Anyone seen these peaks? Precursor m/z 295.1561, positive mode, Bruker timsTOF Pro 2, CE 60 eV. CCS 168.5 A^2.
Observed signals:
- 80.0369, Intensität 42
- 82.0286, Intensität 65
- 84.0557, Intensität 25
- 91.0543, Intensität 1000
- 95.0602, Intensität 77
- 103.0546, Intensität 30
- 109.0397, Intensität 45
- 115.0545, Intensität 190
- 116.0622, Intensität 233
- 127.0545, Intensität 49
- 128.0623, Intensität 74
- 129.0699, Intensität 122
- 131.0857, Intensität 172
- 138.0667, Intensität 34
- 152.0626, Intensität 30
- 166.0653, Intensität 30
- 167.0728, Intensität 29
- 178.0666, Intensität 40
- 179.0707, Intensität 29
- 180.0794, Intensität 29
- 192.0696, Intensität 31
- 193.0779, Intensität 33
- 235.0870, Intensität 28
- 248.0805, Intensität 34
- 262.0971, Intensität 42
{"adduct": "[M+H]+", "formula": "C17H18N4O", "name": "N,3-dimethyl-N-(1,2,3,4-tetrahydronaphthalen-2-yl)-[1,2]oxazolo[5,4-d]pyrimidin-4-amine", "smiles": "n1oc2ncnc(N(C)C3CCc4ccccc4C3)c2c1C"}
